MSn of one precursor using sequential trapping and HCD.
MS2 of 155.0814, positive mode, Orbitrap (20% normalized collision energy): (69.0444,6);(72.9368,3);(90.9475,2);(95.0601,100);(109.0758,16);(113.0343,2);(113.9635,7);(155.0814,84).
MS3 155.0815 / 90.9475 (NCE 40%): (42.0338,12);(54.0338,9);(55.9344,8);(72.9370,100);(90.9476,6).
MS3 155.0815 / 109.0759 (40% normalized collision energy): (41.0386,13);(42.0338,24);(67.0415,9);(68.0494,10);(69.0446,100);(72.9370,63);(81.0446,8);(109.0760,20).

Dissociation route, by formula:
C7H11N2O2+, minus CH2O2 gives C6H9N2+
Adduct: [M+H]+
Formula: C7H10N2O2
Smiles: n1(C)cc(CCC(=O)O)cn1
